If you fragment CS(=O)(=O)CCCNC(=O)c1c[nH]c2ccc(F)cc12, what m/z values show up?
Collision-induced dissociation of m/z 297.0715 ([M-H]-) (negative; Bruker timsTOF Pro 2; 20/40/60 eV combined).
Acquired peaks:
HIGH, > 30 %: 134.0414 [C8H5FN-],297.0710 [C13H14FN2O3S-]
MID, 5–30 %: 78.9855 [CH3O2S-],133.0336,161.0282,189.0468 [C10H6FN2O-],217.0780 [C12H10FN2O-]
LOW, ≤ 5 %: 114.0354 [C8H4N-],159.0363 [C9H4FN2-],160.0574
